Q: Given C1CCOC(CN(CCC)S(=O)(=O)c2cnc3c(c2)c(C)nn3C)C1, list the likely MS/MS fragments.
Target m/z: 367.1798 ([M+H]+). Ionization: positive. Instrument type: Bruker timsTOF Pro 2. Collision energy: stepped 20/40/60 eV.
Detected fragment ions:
over 30% | 146.0724; 210.0342; 269.1077; 367.1802
5 to 30% | 148.0878; 156.1394; 281.1076
